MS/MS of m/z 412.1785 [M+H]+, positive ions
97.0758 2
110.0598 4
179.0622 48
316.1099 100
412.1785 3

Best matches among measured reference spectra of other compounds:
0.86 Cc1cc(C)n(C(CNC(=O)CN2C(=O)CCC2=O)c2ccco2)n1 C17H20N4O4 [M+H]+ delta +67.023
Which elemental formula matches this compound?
C23H26ClN3O2
Ion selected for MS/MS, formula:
C23H27ClN3O2+
rdbe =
12
Predicted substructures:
amide, benzene ring, furan, pyrazole, aryl chloride
Structure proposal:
C(CNC(=O)C1(c2ccc(Cl)cc2)CCCC1)(c1ccco1)n1nc(C)cc1C
Instrument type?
Orbitrap ID-X
Collision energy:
20% (normalized)
